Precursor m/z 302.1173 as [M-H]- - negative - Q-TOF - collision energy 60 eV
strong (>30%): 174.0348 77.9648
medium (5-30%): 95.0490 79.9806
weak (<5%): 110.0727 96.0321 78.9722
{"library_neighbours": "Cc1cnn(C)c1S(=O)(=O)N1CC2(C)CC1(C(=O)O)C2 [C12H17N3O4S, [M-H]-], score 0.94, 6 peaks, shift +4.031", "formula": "C12H21N3O4S", "smiles": "Cc1cnn(C)c1S(=O)(=O)NC(CC(=O)O)C(C)(C)C", "name": "3-(1,4-dimethyl-1H-pyrazole-5-sulfonamido)-4,4-dimethylpentanoic acid"}
